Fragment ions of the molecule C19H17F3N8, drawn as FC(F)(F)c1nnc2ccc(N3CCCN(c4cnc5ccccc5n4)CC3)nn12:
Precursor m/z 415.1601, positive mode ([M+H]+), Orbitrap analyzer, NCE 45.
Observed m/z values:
- 395.1534	92 [C19H17F2N8+]
- 375.1471	47 [C19H16FN8+]
- 355.1411	26 [C19H15N8+]
- 244.0807	35 [C9H9F3N5+]
- 242.0650	31 [C9H7F3N5+]
- 216.0492	36 [C7H5F3N5+]
- 186.1025	100 [C11H12N3+]
- 184.0869	20 [C11H10N3+]
- 172.0869	28 [C10H10N3+]
- 163.0614	54
- 158.0712	69 [C9H8N3+]
- 131.0603	17 [C8H7N2+]
